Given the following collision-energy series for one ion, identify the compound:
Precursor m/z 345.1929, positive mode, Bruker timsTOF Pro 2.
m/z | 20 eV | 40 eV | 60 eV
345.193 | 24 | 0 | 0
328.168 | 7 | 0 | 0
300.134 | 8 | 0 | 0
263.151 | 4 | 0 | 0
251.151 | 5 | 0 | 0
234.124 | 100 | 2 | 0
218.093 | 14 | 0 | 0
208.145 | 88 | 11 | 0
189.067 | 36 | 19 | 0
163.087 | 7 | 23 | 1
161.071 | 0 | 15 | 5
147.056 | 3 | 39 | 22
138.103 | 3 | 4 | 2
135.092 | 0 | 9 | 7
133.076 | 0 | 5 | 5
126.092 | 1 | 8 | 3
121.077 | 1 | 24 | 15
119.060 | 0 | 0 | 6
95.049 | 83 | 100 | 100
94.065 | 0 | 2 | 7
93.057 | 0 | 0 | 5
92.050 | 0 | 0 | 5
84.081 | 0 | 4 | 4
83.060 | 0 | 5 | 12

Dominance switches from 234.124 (C12H16N3O2+) to 95.049 (C6H7O+) across the collision energy range.
{"adduct": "[M+H]+", "fragments": "234.124 C12H16N3O2+, 218.093 C11H12N3O2+, 208.145 C11H18N3O+, 189.067 C10H9N2O2+, 163.087 C9H11N2O+, 161.071 C9H9N2O+, 147.056 C8H7N2O+, 121.077 C7H9N2+", "formula": "C18H24N4O3", "smiles": "Cc1ccoc1CNC(=O)C1CCC(=O)N(CC)C1c1ccnn1C"}
